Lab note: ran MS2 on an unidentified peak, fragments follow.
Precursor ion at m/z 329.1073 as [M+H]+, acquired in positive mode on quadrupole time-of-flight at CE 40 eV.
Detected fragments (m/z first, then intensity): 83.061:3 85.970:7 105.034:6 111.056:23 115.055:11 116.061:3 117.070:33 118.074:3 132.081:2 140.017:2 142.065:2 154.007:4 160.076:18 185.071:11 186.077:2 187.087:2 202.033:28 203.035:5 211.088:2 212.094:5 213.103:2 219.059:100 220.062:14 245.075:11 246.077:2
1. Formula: C16H16N4O2S
2. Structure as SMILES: Cc1nnc(C(C)Sc2nc(=O)c(C)c(-c3ccccc3)[nH]2)o1
